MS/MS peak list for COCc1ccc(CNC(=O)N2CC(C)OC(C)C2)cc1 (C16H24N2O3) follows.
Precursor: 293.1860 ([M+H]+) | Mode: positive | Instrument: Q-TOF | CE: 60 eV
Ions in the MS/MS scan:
77.039(27) <C6H5+>
79.055(17) <C6H7+>
91.055(100) <C7H7+>
98.097(24) <C6H12N+>
103.055(29) <C8H7+>
105.070(46) <C8H9+>
115.057(3) <C9H7+>
119.050(76) <C8H7O+>
135.081(12) <C9H11O+>
Collision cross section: 176.4
